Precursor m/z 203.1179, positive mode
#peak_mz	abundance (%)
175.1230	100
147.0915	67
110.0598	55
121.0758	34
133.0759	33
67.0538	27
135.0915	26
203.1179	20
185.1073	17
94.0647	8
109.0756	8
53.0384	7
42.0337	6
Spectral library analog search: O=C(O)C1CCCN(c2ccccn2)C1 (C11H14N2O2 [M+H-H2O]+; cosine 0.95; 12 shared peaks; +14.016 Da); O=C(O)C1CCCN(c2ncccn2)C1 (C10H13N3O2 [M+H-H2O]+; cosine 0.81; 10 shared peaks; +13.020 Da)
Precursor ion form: [M+H-H2O]+
Formulas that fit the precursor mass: C12H16N2O2 (0.0 ppm), C7H17ClN6 (+3.9 ppm)
Molecular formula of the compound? C12H16N2O2
What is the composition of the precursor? C12H15N2O+
Top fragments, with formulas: 175.1230 C11H15N2+; 147.0915 C9H11N2+; 110.0598 C6H8NO+
Compound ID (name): 1-(5-METHYLPYRIDIN-2-YL)PIPERIDINE-3-CARBOXYLIC ACID
Tentative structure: Cc1ccc(N2CCCC(C(=O)O)C2)nc1
Instrument: Orbitrap ID-X
Energy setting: NCE 45%
